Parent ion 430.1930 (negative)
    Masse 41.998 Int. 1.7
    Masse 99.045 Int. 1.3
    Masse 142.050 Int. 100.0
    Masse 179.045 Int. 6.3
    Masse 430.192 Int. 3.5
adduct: [M-H]-
candidate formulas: C22H35Cl2NO3 (+2.0 ppm), C21H29F4N3S (-3.6 ppm), C23H27F2N3O3 (-4.1 ppm); 61 CHNOPSFCl formulas within 5 ppm
formula: C23H27F2N3O3
fragments: 142.050 C6H8NO3-
rdbe: 11
groups: carboxylic acid, tertiary amine, urea, benzene ring, piperazine, aryl fluoride
smiles: CC(C)C(NC(=O)N1CCN(C(c2ccc(F)cc2)c2ccc(F)cc2)CC1)C(=O)O
name: N-({4-[bis(4-fluorophenyl)methyl]piperazin-1-yl}carbonyl)-L-valine
instrument: Orbitrap ID-X
collision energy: 20% (normalized)
